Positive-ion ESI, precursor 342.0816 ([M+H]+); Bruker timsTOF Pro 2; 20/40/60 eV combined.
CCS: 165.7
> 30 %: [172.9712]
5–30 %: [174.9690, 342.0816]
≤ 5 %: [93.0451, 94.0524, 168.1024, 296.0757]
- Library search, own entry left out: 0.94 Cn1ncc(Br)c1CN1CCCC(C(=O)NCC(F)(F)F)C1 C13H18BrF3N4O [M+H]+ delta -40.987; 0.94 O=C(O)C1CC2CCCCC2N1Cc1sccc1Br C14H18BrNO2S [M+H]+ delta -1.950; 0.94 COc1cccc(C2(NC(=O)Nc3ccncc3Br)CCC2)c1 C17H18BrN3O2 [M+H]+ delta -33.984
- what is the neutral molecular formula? C14H20BrN3O2
- Give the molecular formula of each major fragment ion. 172.9712 C5H6BrN2+; 93.0451 C5H5N2+
- Identify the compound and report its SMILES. Cn1ncc(Br)c1CN1CC2CCCCC2C1C(=O)O
- What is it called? rac-(1R,3aS,7aR)-2-[(4-bromo-1-methyl-1H-pyrazol-5-yl)methyl]-octahydro-1H-isoindole-1-carboxylic acid
